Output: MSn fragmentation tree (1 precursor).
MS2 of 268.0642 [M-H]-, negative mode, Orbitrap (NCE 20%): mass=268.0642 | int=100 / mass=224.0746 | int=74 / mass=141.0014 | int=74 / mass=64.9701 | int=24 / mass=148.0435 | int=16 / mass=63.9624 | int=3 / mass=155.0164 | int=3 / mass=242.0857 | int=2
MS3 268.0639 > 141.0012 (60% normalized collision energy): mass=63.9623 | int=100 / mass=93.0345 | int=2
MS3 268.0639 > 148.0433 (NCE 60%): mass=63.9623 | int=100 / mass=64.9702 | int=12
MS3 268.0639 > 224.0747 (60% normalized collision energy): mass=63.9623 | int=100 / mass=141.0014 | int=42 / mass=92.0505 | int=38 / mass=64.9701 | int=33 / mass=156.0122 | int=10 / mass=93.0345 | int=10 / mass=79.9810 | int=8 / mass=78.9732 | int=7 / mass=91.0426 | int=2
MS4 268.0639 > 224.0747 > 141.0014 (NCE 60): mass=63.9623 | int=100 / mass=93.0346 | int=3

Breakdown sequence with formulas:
C12H14NO4S- -(C6H9NO2)-> C6H5O2S-
C12H14NO4S- -(C7H4O2)-> C5H10NO2S-
C12H14NO4S- -(CO2)-> C11H14NO2S- -(C5H9N)-> C6H5O2S-
Which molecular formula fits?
C12H15NO4S
Elucidated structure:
O=C(O)c1ccc(S(=O)(=O)N2CCCCC2)cc1
